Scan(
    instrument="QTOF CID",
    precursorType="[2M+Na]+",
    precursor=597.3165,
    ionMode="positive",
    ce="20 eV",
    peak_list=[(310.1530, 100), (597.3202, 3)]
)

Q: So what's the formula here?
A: C16H21N3O2
